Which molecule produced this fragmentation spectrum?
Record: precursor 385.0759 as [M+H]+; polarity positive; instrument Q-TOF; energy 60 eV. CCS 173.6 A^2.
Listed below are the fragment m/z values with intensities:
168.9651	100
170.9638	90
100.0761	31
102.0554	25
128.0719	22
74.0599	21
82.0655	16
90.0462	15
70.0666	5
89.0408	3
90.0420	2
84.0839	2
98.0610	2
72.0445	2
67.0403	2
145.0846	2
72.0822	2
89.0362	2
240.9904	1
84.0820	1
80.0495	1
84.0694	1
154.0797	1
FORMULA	C16H21BrN2O4
SMILES	CN(CC(=O)O)CC1CN(C(=O)Cc2cccc(Br)c2)CCO1
